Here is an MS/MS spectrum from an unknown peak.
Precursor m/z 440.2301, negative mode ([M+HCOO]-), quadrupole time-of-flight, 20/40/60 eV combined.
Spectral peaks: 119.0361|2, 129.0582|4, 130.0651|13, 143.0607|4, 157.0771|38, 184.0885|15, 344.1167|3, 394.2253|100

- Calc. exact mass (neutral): 395.2321
- Main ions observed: 394.2253 C22H28N5O2-, 184.0885 C11H10N3-, 157.0771 C10H9N2-, 143.0607 C9H7N2-
- Proposed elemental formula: C22H29N5O2
- Groups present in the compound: tertiary amine, urea, benzene ring, piperidine, pyrazole
- Identify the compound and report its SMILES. O=C(NC1CCN(CC2CCOC2)CC1)N1Cc2cnn(-c3ccccc3)c2C1
